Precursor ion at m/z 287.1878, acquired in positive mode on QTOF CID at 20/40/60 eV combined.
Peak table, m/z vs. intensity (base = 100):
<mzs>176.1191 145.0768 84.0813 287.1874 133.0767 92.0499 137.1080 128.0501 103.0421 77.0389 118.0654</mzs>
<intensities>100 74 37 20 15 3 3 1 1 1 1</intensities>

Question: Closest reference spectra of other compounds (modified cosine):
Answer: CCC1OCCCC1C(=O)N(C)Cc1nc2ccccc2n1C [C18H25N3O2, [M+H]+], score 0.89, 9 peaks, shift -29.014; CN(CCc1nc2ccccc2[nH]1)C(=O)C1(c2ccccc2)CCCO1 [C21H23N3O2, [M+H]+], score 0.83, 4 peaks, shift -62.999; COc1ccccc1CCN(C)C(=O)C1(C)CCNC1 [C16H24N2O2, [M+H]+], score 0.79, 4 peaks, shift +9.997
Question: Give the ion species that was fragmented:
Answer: [M+H]+
Question: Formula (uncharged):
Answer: C16H22N4O
Question: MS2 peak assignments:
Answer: 176.1191 C10H14N3+, 145.0768 C9H9N2+, 133.0767 C8H9N2+, 84.0813 C5H10N+
Question: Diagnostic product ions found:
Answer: 84.0813 = tetrahydropyridinium (piperidine type)
Question: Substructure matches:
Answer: amide, secondary amine, benzene ring, piperidine, imidazole
Question: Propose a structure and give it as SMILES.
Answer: CN(Cc1nc2ccccc2n1C)C(=O)C1CCCCN1
